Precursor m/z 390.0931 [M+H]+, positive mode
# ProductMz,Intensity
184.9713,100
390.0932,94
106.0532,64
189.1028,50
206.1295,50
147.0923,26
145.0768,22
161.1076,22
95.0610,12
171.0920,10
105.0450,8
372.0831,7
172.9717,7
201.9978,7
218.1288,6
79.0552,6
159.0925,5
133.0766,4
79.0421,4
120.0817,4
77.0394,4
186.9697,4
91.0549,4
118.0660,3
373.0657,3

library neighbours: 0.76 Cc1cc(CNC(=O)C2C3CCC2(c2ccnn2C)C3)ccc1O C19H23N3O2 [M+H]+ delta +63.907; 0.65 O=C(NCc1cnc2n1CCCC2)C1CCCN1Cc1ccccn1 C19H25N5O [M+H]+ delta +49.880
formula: C17H20BrN5O
fragments: 206.1295 C11H16N3O+, 189.1028 C11H13N2O+, 184.9713 C6H6BrN2+, 161.1076 C10H13N2+, 147.0923 C9H11N2+, 145.0768 C9H9N2+, 106.0532 C6H6N2+, 95.0610 C5H7N2+
groups: amide, pyridine, pyrazole, aryl bromide
smiles: c1(Br)cnc(N)c(CNC(=O)C2C3CCC2(c2ccnn2C)C3)c1
instrument: Bruker timsTOF Pro 2
collision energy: 20/40/60 eV combined
ccs: 186.2
